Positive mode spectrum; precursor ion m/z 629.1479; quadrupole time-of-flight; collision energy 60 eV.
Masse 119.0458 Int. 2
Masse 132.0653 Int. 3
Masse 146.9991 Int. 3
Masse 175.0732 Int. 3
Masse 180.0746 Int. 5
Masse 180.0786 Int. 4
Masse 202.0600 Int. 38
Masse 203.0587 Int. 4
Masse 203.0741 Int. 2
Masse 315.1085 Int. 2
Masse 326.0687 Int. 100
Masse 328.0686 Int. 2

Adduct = [2M+Na]+
Formula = C13H13N5O2S
Fragments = 146.9991 C5H4N2NaS+
Smiles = Cn1ccc(NC(=O)CCc2nc(-c3ccsc3)no2)n1
